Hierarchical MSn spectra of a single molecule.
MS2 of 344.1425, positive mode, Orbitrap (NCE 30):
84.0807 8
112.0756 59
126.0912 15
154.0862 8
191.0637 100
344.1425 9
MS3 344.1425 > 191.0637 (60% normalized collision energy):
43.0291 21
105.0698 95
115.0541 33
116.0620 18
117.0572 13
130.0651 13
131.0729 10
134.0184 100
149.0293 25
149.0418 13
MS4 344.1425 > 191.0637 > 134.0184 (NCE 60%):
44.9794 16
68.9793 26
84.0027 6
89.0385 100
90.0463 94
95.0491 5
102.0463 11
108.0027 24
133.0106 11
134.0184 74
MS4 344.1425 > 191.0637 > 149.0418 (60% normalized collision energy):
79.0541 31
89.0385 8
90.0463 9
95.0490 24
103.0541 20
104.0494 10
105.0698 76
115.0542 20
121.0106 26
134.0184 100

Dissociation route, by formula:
C18H22N3O2S+ -(C8H11NO2)-> C10H11N2S+ -(CH2N2)-> C9H9S+
1. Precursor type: [M+H]+
2. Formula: C18H21N3O2S
3. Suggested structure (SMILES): Cc1ccccc1-c1csc(NC(=O)C2CCN(C(C)=O)CC2)n1
